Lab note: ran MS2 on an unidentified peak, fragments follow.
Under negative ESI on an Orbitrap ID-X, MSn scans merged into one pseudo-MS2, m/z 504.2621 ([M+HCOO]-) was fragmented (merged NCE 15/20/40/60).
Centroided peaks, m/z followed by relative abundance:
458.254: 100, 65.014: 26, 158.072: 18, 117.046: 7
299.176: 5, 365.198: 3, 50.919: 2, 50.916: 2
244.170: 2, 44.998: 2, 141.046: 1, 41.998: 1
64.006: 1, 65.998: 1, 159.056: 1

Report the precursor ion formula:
C28H34N5O4-
Peak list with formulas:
458.254 C27H32N5O2-, 299.176 C18H23N2O2-, 158.072 C9H8N3-, 117.046 C7H5N2-, 65.014 C3HN2-
Molecular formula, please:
C27H33N5O2
Assigned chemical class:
Pyrazoles
Substructures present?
amide, benzene ring, pyrazole
Molecular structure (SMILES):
Nc1c(C(=O)NCc2ccc(C(=O)NCCCC3CCCCC3)cc2)cnn1-c1ccccc1
